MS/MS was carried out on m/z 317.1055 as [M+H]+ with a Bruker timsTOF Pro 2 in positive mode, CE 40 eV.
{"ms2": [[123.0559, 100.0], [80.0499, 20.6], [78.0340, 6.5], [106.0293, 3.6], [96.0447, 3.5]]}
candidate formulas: C8H19ClFN6O2P (+0.8 ppm), C17H17ClN2O2 (+1.2 ppm), C7H18ClFN8OS (-4.6 ppm), C10H19F3N4S2 (-6.6 ppm); 60 CHNOPSFCl formulas within 10 ppm
formula: C17H17ClN2O2
precursor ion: C17H18ClN2O2+
smiles: O=C(NC1(c2ccc(Cl)cc2)CCOCC1)c1cccnc1
